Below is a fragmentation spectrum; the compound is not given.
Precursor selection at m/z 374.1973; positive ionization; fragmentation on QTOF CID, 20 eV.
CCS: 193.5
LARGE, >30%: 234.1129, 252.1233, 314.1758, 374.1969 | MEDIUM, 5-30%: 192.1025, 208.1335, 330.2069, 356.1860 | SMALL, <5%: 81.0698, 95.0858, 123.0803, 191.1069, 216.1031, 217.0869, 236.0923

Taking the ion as [M+H]+, the neutral mass is 374.1973 - 1.0073 = 373.1900 Da.
Neutral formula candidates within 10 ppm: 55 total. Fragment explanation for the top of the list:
C21H27NO5 +2.9 ppm, 99%
C19H29F2NO2S +3.5 ppm, 99%
C11H25F2N7O5 +4.0 ppm, 89%
C15H28N5O4P +5.7 ppm, 96%
C14H24FN7O4 +7.1 ppm, 87%
Parsimony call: C21H27NO5 (+2.9 ppm, RDBE 9) beats C19H29F2NO2S, which covers the fragments equally but needs more heteroatom kinds.
Candidate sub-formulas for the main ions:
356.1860 C21H26NO4+, loss of water (H2O)
330.2069 C20H28NO3+, loss of carbon dioxide (CO2)
314.1758 C19H24NO3+, loss of acetic acid (C2H4O2)
252.1233 C13H18NO4+, loss of C8H10O
234.1129 C13H16NO3+, loss of C8H12O2
208.1335 C12H18NO2+, loss of C9H10O3
192.1025 C11H14NO2+, loss of C10H14O3
Annotated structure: 2-{2-[2-(cyclohex-2-en-1-yl)acetyl]-6,7-dimethoxy-1,2,3,4-tetrahydroisoquinolin-1-yl}acetic acid (C21H27NO5), COc1cc2c(cc1OC)C(CC(=O)O)N(C(=O)CC1C=CCCC1)CC2
